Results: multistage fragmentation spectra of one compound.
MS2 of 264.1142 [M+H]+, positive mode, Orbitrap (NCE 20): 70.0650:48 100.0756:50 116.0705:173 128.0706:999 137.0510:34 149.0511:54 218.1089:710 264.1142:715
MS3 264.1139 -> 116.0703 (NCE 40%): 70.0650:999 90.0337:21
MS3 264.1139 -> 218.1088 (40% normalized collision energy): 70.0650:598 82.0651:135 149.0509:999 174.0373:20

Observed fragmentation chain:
C13H15FN3O2+ -(C8H5FN2)-> C5H10NO2+
C13H15FN3O2+ -(CH2O2)-> C12H13FN3+
Formula: C13H14FN3O2
Smiles: O=C(O)C1CCCN1Cc1nc2c(F)cccc2[nH]1
